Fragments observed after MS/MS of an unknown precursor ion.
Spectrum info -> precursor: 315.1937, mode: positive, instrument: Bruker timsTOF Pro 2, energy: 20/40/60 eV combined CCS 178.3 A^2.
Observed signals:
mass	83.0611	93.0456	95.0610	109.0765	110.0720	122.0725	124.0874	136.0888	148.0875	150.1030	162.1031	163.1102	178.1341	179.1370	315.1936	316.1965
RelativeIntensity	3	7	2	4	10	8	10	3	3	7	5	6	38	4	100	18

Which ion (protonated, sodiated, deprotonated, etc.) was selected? [M+H]+
What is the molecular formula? C16H22N6O
Which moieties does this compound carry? amide, aniline nitrogen, piperidine, pyrazole
Name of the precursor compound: N-[1-(1,3-dimethyl-1H-pyrazol-5-yl)piperidin-3-yl]-5-methylpyrazine-2-carboxamide
Deduced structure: Cc1cnc(C(=O)NC2CCCN(c3cc(C)nn3C)C2)cn1
